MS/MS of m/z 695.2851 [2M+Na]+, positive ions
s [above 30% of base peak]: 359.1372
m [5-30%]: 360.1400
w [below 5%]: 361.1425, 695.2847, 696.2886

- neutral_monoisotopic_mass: 336.1474
- What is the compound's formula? C20H20N2O3
- Instrument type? Bruker timsTOF Pro 2
- Which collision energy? 20 eV
- Collision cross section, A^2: 256.6
